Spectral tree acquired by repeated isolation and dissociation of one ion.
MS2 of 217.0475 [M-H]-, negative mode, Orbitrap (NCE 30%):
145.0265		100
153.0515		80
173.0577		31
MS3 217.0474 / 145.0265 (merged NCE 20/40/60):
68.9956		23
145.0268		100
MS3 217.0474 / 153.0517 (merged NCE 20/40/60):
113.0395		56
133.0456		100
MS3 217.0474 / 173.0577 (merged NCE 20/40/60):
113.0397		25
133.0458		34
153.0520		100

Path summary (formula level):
C10H8F3O2-, minus C3H4O2 gives C7H4F3-
C10H8F3O2-, minus CHFO2 gives C9H7F2-
C10H8F3O2-, minus CO2 gives C9H8F3-
1. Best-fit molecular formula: C10H9F3O2
2. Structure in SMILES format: CC(C(=O)O)c1ccc(C(F)(F)F)cc1
